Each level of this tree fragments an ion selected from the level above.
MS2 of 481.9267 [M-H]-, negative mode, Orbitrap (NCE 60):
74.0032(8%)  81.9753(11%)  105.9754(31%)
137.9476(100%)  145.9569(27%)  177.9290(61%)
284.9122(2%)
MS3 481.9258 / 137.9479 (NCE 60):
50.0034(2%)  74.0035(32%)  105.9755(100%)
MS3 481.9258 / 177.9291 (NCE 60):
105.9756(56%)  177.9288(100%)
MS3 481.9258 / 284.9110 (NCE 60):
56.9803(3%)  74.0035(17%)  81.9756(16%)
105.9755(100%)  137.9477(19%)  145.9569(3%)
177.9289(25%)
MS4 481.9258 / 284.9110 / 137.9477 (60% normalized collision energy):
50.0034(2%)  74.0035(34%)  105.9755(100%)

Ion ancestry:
C18H10Cl2N3O3S3-, minus C13H10Cl2N2O3S gives C5NS2-
C18H10Cl2N3O3S3-, minus C13H8N2O3S2 gives C5H2Cl2NS-
C18H10Cl2N3O3S3-, minus C8H7NO3S gives C10H3Cl2N2S2-, minus C5H3Cl2N gives C5NS2-
Neutral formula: C18H11Cl2N3O3S3. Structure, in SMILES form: C(=O)(Nc1ccc(S(C)(=O)=O)cc1)c1cc(C#N)c(Sc2c(Cl)cncc2Cl)s1.
